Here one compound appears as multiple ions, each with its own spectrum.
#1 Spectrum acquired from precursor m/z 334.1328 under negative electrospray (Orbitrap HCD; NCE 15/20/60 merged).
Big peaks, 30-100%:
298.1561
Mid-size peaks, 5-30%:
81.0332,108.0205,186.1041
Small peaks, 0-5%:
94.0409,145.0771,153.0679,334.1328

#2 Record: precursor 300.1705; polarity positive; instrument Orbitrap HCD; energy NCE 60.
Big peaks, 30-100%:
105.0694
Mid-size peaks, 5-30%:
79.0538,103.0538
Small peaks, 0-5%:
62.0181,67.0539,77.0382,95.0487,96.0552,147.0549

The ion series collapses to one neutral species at 299.1634 from 334.1328 as [M+Cl]-, 299.1632 from 300.1705 as [M+H]+.
Which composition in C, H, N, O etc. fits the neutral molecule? C17H21N3O2. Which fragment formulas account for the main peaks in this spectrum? from the [M+Cl]- precursor, 298.1561 C17H20N3O2-; 186.1041 C11H12N3-; 108.0205 C4H2N3O-; 81.0332 C3H3N3-. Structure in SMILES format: c1ccc(Cn2nccc2NC(=O)C2CCOCC2)cc1C.
